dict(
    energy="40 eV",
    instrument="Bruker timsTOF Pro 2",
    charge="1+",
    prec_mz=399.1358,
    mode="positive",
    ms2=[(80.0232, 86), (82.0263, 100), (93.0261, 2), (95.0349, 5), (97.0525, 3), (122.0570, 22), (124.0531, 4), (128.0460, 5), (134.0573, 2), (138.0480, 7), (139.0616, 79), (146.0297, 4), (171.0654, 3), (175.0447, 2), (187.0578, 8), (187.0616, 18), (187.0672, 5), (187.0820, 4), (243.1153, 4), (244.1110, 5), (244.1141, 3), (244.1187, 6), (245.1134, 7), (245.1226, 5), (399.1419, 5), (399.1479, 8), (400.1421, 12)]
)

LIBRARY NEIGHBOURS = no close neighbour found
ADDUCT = [M+Na]+
NEUTRAL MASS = 376.1457
FORMULA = C19H24N2O4S
FRAGMENTS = 187.0616 C11H9NO2+; 128.0460 C7H7NNa+; 122.0570 C5H9NNaO+; 82.0263 C2H5NNaO+; 80.0232 C3H5NaO+
SMILES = c1cc(S(=O)(=O)N(CCC(=O)NCC(C)O)c2ccccc2)ccc1C
